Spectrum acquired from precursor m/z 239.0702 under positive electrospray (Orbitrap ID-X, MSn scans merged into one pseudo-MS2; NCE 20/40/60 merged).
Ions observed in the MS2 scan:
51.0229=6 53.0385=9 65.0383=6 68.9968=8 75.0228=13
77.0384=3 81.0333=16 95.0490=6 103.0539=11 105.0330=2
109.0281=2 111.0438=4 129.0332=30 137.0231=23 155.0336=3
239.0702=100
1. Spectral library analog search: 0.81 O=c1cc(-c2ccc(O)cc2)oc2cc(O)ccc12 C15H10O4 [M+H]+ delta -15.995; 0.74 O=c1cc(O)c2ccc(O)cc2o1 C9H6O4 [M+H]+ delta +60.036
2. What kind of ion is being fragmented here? [M+H]+
3. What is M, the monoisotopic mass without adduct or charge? 238.0630
4. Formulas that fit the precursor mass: C15H10O3 (-0.3 ppm), C8H10N6OS (-3.2 ppm), C8H16ClN2O2P (-3.6 ppm), C10H13F3OS (-4.2 ppm); 12 CHNOPSFCl formulas within 5 ppm
5. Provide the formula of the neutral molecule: C15H10O3
6. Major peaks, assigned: 129.0332 C9H5O+; 103.0539 C8H7+; 75.0228 C6H3+
7. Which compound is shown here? 7-Hydroxyflavone
8. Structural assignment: O=c1cc(-c2ccccc2)oc2cc(O)ccc12
